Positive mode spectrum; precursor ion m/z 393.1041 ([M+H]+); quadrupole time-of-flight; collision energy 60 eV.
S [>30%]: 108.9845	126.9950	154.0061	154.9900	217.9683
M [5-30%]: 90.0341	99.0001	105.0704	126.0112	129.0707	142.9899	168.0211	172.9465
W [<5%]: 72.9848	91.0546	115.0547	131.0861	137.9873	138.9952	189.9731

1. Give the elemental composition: C19H21ClN2O3S
2. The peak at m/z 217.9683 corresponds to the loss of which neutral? C12H17N
3. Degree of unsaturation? 10
4. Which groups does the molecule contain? amide; sulfonamide; benzene ring; piperidine; aryl chloride
5. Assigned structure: Cc1ccccc1C1CCN(C(=O)c2ccc(S(N)(=O)=O)c(Cl)c2)CC1
6. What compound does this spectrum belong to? 2-chloro-4-[4-(2-methylphenyl)piperidine-1-carbonyl]benzene-1-sulfonamide
